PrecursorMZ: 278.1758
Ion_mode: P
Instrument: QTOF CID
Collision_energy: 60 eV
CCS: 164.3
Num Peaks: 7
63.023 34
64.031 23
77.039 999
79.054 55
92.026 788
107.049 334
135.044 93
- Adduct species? [M+H]+
- What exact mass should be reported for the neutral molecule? 277.1678
- Label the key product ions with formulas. 135.044 C8H7O2+, 107.049 C7H7O+, 92.026 C6H4O+, 79.054 C6H7+, 77.039 C6H5+, 63.023 C5H3+
- Structurally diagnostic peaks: 135.044 = methylenedioxybenzyl or methoxybenzoyl, 77.039 = phenyl
- Which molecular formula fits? C16H23NO3
- What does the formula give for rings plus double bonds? 6
- Notes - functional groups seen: amide, methoxy, benzene ring
- Which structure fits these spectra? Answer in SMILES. COc1cccc(C(=O)N2CCCOC(C(C)C)C2)c1
